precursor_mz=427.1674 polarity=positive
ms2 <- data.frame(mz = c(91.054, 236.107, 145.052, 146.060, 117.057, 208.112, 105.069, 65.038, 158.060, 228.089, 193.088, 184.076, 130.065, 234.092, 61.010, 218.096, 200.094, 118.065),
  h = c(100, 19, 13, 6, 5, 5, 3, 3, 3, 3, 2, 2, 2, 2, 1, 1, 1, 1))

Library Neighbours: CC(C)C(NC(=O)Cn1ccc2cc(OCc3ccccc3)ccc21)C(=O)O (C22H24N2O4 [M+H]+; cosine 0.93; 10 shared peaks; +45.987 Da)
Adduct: [M+H]+
Neutral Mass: 426.1613
Formula: C23H26N2O4S
Precursor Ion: C23H27N2O4S+
Diagnostic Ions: 91.054 = benzyl/tropylium
Class: Carboxylic acids and derivatives / Amino acids, peptides, and analogues
Groups: ester; amide; methoxy; thioether; benzene ring; indole
Smiles: COC(=O)C(CCSC)NC(=O)Cn1ccc2cc(OCc3ccccc3)ccc21
Instrument: Orbitrap ID-X
Collision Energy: NCE 60%
